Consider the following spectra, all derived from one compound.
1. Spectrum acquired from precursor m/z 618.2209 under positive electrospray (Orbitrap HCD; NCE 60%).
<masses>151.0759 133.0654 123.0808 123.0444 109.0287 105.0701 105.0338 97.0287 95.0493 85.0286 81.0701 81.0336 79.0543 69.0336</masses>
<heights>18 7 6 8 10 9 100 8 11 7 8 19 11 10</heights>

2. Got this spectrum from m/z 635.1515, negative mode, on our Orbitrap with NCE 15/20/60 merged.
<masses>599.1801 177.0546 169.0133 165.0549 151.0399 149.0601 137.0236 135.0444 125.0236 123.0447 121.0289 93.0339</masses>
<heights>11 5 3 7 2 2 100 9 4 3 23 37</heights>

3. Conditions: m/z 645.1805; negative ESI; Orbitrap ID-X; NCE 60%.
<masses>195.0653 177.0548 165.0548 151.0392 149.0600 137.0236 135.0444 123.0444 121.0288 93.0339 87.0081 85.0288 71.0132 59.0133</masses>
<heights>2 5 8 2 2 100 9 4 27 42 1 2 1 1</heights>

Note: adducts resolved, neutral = 600.1871 from 618.2209 as [M+NH4]+, 600.1821 from 635.1515 as [M+Cl]-, 600.1823 from 645.1805 as [M+HCOO]-.
So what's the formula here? C30H32O13. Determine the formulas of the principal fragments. from the [M+Cl]- precursor, 165.0549 C9H9O3-, 137.0236 C7H5O3-, 135.0444 C8H7O2-, 121.0289 C7H5O2-, 93.0339 C6H5O-. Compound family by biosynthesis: Terpenoids > Monoterpenoids. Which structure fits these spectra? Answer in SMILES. CC12CC3(O)OC(O1)C1(COC(=O)c4ccc(O)cc4)C3CC21OC1OC(COC(=O)c2ccccc2)C(O)C(O)C1O. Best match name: Benzoyloxypaeoniflorin.
